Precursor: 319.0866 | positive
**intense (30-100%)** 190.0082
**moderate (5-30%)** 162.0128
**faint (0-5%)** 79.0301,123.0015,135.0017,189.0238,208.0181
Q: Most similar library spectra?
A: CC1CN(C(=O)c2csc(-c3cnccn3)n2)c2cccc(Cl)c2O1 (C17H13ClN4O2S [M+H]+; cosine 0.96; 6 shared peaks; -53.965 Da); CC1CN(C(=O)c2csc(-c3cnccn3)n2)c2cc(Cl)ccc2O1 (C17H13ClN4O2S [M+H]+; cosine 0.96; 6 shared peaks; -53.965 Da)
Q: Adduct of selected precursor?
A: [M+H]+
Q: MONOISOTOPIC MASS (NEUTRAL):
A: 318.0787
Q: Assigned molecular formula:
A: C14H14N4O3S
Q: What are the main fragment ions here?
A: 190.0082 C8H4N3OS+, 162.0128 C7H4N3S+
Q: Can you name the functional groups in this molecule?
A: carboxylic acid, amide, piperidine, thiazole, pyrimidine
Q: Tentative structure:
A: O=C(O)C1CCCN(C(=O)c2csc(-c3ncccn3)n2)C1
Q: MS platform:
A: Bruker timsTOF Pro 2
Q: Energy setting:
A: 40 eV
Q: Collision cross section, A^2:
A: 167.7
